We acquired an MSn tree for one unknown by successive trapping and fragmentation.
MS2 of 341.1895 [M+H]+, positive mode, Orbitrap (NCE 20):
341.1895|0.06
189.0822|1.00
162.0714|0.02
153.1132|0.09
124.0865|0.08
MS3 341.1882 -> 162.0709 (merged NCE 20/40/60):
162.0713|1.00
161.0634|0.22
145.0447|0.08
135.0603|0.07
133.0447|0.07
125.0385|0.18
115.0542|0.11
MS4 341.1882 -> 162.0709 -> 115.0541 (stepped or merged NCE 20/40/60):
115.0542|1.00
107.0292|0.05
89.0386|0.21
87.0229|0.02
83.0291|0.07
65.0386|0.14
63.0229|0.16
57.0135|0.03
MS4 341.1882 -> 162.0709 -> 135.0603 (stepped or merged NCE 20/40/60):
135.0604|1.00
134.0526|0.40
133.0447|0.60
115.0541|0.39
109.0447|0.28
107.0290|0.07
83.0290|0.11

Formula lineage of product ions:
C18H22FN6+ -(C8H13N5)-> C10H9FN+ -(CH2FN)-> C9H7+
C18H22FN6+ -(C8H13N5)-> C10H9FN+ -(CHN)-> C9H8F+
1. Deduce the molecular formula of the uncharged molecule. C18H21FN6
2. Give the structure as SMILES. CCn1nc(C)c(CN2CCc3[nH]cnc3C2c2ccc(F)cc2)n1
